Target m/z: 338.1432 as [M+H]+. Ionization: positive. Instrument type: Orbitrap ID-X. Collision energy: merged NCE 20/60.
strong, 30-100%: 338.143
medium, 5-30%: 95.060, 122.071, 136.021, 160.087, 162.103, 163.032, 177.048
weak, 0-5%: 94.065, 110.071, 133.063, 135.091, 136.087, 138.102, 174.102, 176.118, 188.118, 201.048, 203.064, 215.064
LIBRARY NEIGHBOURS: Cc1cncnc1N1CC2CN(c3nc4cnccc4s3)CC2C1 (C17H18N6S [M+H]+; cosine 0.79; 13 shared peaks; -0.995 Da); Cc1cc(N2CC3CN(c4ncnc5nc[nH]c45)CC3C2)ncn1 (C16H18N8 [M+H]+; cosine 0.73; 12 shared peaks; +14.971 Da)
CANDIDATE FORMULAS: C18H19N5S (-0.6 ppm), C13H23NO9 (-4.0 ppm), C9H19F4N5O4 (-4.1 ppm); 24 CHNOPSFCl formulas within 5 ppm
FORMULA: C18H19N5S
FRAGMENTS: 203.064 C11H11N2S+; 177.048 C9H9N2S+; 163.032 C8H7N2S+; 162.103 C9H12N3+; 160.087 C9H10N3+; 136.021 C7H6NS+; 122.071 C6H8N3+; 95.060 C5H7N2+
SMILES: C1C2CN(c3nc4ccccc4s3)CC2CN1c1ccc(C)nn1
